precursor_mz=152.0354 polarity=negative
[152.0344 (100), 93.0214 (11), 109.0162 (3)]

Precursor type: [M-H]-. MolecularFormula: C7H7NO3. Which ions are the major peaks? 93.0214 C5H3NO-. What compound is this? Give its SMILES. COC(=O)c1ccc(O)cn1. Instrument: Orbitrap ID-X. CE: NCE 20.
